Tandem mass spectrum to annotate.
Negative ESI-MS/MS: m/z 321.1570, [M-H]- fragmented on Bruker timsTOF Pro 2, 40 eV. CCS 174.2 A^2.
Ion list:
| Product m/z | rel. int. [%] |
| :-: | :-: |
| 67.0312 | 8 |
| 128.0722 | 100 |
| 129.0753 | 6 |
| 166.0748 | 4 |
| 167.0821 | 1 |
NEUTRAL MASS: 322.1641
PRECURSOR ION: C15H21N4O4-
FRAGMENTS: 166.0748 C8H10N2O2-; 128.0722 C6H10NO2-; 67.0312 C3H3N2-
FORMULA: C15H22N4O4
RDBE: 7
GROUPS: carboxylic acid, amide, piperidine, pyrazole
SMILES: CC(C(=O)N(C)CC(=O)N1CCC(C(=O)O)CC1)n1cccn1
